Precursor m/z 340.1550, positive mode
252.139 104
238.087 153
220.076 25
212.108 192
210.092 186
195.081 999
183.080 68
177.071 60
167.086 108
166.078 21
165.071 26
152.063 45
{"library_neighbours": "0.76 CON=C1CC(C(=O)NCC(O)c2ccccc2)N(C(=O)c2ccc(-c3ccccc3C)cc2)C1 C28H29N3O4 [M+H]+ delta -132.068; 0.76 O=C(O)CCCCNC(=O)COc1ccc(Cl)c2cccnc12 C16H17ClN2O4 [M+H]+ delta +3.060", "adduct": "[M+H]+", "neutral_mass": "339.1471", "candidate_formulas": "C13H27ClN3O3P (-0.4 ppm), C15H24F3NO2S (-0.8 ppm), C20H21NO4 (+2.0 ppm), C11H26N5O3PS (-4.9 ppm), C13H18FN7O3 (+6.5 ppm); 46 CHNOPSFCl formulas within 10 ppm", "formula": "C20H21NO4", "groups": "carboxylic acid, amide, benzene ring", "smiles": "CC(C)(CC(=O)Nc1cccc(-c2ccc3c(c2)CCO3)c1)C(=O)O", "instrument": "Bruker timsTOF Pro 2", "collision_energy": "40 eV", "ccs": "191.1"}
